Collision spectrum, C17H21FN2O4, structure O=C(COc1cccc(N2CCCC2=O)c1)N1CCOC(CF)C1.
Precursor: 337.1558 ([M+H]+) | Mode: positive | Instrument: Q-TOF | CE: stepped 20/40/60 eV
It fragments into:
<peaks>
[69.034]=4 <C4H5O+>
[86.060]=6 <C4H8NO+>
[99.068]=5 <C5H9NO+>
[104.050]=5 <C7H6N+>
[105.034]=2
[106.065]=3 <C7H8N+>
[118.066]=5 <C5H9FNO+>
[120.082]=7 <C5H11FNO+>
[122.060]=31 <C7H8NO+>
[128.071]=3 <C6H10NO2+>
[132.082]=44 <C6H11FNO+>
[134.060]=4 <C8H8NO+>
[148.076]=2 <C9H10NO+>
[160.077]=4 <C7H11FNO2+>
[162.092]=14 <C10H12NO+>
[177.078]=5 <C10H11NO2+>
[190.087]=24
[218.082]=9 <C12H12NO3+>
[261.124]=4
[337.156]=100 <C17H22FN2O4+>
</peaks>
